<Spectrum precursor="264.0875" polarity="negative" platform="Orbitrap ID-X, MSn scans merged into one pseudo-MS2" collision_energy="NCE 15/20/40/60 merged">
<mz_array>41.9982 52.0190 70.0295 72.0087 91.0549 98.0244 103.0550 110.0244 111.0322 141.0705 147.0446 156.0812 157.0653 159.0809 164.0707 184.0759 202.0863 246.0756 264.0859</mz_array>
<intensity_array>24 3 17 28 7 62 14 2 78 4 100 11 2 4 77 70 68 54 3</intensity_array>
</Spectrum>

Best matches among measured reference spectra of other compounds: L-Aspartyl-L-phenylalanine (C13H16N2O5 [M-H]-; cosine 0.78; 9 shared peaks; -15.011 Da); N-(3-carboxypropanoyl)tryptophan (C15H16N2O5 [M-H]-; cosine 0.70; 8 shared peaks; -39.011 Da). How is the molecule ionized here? [M-H]-. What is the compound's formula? C13H15NO5. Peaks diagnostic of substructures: 41.9982 = cyanate. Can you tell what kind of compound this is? Carboxylic acids and derivatives / Amino acids, peptides, and analogues. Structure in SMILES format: C(=O)(O)CCC(=O)NC(Cc1ccccc1)C(=O)O. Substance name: Succinic acid L-phenylalanine.
